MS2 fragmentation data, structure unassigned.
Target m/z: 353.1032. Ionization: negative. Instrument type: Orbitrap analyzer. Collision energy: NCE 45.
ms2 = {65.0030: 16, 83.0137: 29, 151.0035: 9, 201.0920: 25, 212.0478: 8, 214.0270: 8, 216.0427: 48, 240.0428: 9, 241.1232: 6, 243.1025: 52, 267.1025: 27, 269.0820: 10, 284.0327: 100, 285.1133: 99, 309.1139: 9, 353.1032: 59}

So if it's [M-H]-, the molecule itself is 353.1032 + 1.0073 = 354.1105 Da.
Even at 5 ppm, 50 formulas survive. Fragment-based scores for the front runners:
C20H18O6 +0.4 ppm, 98%
C18H20F2O3S +1.0 ppm, 98%
C13H18N6O4S -1.5 ppm, 79%
Equal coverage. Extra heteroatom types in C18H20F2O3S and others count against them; C20H18O6 stands (+0.4 ppm, RDBE 12).
Product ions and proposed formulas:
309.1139 C19H17O4-, loss of CO2
284.0327 C15H8O6-, loss of C5H9
240.0428 C14H8O4-, loss of C6H9O2
151.0035 C7H3O4-, loss of C13H14O2; flavonoid A-ring RDA ion (1,3A-)
Portions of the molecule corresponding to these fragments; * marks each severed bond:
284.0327 *c1c(O)ccc(-c2coc3cc(O)cc(O)c3c2=O)c1O
Annotated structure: Licoisoflavone A (C20H18O6), CC(C)=CCc1c(O)ccc(-c2coc3cc(O)cc(O)c3c2=O)c1O
So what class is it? Phenylpropanoids and polyketides / Isoflavonoids
